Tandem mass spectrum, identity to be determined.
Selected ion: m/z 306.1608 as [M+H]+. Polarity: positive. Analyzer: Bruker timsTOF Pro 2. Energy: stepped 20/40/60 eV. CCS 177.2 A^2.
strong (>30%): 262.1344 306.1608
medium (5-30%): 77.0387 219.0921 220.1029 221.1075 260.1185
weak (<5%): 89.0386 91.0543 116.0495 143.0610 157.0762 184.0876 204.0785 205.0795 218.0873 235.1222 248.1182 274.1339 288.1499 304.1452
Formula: C19H19N3O
Smiles: Cc1cccc(-c2nc(N3CCOCC3)nc3ccccc23)c1
